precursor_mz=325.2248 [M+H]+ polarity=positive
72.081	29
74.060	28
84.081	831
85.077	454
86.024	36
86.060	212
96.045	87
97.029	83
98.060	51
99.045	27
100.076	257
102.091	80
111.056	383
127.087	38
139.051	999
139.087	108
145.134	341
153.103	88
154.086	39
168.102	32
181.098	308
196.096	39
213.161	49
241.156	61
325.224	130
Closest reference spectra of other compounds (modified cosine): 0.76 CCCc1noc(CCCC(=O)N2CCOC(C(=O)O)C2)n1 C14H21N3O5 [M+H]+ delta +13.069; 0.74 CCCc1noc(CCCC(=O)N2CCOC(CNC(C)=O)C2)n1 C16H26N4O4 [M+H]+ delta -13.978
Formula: C16H28N4O3
Precursor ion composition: C16H29N4O3+
What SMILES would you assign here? CCCc1noc(CCCC(=O)N2CCOC(CN(C)C)C2)n1
What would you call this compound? 1-{2-[(dimethylamino)methyl]morpholin-4-yl}-4-(3-propyl-1,2,4-oxadiazol-5-yl)butan-1-one
Instrument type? Bruker timsTOF Pro 2
Energy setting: 40 eV
